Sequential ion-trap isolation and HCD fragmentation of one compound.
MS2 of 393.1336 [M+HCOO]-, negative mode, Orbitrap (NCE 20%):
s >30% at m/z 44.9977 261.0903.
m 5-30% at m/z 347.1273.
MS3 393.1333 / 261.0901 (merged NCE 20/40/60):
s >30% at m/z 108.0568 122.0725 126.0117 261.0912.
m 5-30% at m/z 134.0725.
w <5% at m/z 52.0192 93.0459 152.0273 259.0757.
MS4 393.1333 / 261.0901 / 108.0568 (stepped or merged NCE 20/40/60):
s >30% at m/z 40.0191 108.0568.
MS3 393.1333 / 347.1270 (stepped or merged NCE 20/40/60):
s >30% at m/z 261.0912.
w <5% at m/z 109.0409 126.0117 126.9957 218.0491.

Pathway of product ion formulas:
C18H22ClN4O4-, minus CH2O2 gives C17H20ClN4O2-
Question: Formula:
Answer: C17H21ClN4O2
Question: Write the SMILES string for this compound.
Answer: Cc1ccc(NCCNC(=O)C(C)(C)Oc2ccc(Cl)cc2)nn1
